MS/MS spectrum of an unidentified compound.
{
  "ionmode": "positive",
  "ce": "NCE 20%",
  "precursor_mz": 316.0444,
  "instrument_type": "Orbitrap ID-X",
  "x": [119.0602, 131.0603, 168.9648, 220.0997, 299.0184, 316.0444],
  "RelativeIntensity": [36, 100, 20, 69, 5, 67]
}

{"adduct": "[M+H]+", "formula": "C15H14BrN3", "smiles": "Brc1ccc(CNCc2nc3ccccc3[nH]2)cc1", "name": "1H-benzimidazol-2-yl-N-(4-bromobenzyl)methanamine"}
